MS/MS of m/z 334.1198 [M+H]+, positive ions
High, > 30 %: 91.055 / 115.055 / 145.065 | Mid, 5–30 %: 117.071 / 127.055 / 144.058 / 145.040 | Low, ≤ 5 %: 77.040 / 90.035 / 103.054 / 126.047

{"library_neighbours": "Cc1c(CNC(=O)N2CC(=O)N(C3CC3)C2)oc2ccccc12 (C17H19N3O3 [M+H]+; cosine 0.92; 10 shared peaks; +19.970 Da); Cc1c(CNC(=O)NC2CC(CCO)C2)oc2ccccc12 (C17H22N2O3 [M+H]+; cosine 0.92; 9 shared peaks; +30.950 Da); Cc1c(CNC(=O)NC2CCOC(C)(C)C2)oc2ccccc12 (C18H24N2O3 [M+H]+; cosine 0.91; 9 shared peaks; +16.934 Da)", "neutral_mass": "333.1113", "formula": "C19H15N3O3", "fragments": "145.065 C10H9O+, 127.055 C10H7+, 117.071 C9H9+, 115.055 C9H7+, 91.055 C7H7+", "diagnostic_ions": "77.040 = phenyl", "smiles": "c1cccc2nc(C(=O)NCc3oc4ccccc4c3C)[nH]c(=O)c12", "instrument": "Bruker timsTOF Pro 2", "collision_energy": "60 eV", "ccs": "244.6"}
